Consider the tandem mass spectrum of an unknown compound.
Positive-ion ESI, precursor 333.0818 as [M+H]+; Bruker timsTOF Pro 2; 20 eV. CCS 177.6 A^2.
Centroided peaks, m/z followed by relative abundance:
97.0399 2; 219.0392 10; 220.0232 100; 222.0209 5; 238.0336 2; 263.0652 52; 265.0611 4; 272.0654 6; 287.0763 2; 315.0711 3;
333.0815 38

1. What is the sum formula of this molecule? C15H13FN4O2S
2. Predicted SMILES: c1(Cc2cccc(F)c2)nc(C(=O)NC(C)c2ncon2)cs1
